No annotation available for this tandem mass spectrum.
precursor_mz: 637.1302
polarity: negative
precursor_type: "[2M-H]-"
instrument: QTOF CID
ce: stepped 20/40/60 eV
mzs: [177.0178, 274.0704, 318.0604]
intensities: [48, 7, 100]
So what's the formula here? C16H14FNO3S. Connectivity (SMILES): O=C(O)C1CCN(C(=O)c2ccc(-c3ccc(F)cc3)s2)C1.
